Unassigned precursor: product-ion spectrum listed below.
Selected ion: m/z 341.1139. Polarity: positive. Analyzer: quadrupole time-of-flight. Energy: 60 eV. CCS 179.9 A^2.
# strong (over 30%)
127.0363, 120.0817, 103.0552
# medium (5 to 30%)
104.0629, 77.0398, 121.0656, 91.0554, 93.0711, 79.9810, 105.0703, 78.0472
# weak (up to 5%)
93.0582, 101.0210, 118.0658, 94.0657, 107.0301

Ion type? [M+H]+
Give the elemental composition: C16H18F2N2O2S
Structure, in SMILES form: CN(Cc1cc(F)ccc1F)C(C)c1ccc(S(N)(=O)=O)cc1
